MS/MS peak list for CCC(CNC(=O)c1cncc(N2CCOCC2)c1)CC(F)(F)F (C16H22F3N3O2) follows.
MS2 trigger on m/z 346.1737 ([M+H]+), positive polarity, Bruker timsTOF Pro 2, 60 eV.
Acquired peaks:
Mid (5–30 %): [80.050, 86.060, 92.050, 93.058, 94.066, 106.065, 107.061, 108.045, 119.061, 120.069, 121.077, 133.077, 135.056, 150.067, 163.087]
High (> 30 %): [164.095]
CCS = 183.5
